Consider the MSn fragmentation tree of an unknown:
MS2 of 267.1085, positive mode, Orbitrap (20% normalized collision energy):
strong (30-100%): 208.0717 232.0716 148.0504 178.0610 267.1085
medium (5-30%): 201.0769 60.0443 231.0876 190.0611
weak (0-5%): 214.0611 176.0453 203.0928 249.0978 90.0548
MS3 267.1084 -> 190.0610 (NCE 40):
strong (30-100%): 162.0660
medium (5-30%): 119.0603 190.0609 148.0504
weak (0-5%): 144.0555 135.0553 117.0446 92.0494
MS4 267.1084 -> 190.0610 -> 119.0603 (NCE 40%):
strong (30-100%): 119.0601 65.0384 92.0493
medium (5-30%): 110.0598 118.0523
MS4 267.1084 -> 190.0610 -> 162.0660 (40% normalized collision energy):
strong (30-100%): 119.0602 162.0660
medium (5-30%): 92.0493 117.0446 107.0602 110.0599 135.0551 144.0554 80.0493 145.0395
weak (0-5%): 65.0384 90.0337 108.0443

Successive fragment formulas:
C11H15N4O4+ -(C2H7NO2)-> C9H8N3O2+ -(CO)-> C8H8N3O+
1. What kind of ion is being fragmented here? [M+H]+
2. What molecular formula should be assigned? C11H14N4O4
3. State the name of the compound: Forodesine
4. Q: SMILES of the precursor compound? O=c1nc[nH]c2c(C3NC(CO)C(O)C3O)c[nH]c12
